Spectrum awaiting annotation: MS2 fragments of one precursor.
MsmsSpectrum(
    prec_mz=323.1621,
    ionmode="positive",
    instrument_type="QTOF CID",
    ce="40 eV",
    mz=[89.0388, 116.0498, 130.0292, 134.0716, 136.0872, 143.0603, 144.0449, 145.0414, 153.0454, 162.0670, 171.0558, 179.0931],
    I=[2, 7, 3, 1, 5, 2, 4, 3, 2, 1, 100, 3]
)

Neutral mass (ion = [M+H]+): 323.1621 - 1.0073 = 322.1548 Da.
39 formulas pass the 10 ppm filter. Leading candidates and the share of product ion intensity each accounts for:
C14H19FN6O2 -1.6 ppm, 99%
C17H18N6O +1.9 ppm, 100%
C15H23N4O2P -3.2 ppm, 99%
C12H18F4N6 +5.9 ppm, 90%
C14H22N6OS -8.6 ppm, 99%
Result: C17H18N6O (+1.9 ppm, RDBE 12). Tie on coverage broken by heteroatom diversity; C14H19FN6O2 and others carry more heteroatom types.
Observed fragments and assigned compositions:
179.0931 C8H11N4O+, loss of C9H8N2
171.0558 C10H7N2O+, loss of C7H12N4
136.0872 C7H10N3+, loss of C10H9N3O
This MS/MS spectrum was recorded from c1cccc(-n2nccc2C(=O)N2CCCC(c3nnc[nH]3)C2)c1, which has the formula C17H18N6O.
